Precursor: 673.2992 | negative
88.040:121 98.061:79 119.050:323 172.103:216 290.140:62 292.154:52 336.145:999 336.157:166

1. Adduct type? [2M-H]-
2. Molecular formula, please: C17H23NO6
3. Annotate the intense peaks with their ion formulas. 336.145 C17H22NO6-, 290.140 C16H20NO4-, 119.050 C8H7O-, 98.061 C5H8NO-, 88.040 C3H6NO2-
4. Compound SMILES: O(C)c1ccc(CNC(=O)C(C)OCC2CCCO2)cc1C(=O)O
5. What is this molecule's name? 2-methoxy-5-({2-[(oxolan-2-yl)methoxy]propanamido}methyl)benzoic acid
6. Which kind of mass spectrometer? Bruker timsTOF Pro 2
7. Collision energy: stepped 20/40/60 eV
8. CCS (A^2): 248.9
